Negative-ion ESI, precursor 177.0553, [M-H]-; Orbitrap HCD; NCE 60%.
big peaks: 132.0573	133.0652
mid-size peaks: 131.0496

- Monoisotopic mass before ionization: 178.0630
- Neutral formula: C10H10O3
- What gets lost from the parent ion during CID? CO2 (carbon dioxide) to 133.0652; CH2O2 (formic acid (or H2O + CO)) to 131.0496
- SMILES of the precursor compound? Cc1cccc2c1OC(C(=O)O)C2
